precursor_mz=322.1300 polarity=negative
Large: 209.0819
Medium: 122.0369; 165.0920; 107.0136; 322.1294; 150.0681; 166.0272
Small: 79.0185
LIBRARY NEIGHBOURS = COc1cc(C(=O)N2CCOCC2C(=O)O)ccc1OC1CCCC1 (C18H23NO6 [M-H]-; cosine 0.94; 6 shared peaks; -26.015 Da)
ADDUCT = [M-H]-
FORMULA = C16H21NO6
FRAGMENTS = 165.0920 C10H13O2-, 150.0681 C9H10O2-, 122.0369 C7H6O2-
SMILES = COc1cc(C(=O)N2CCOCC2C(=O)O)ccc1OC(C)C
INSTRUMENT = Bruker timsTOF Pro 2
COLLISION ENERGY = 20/40/60 eV combined
CCS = 248.9
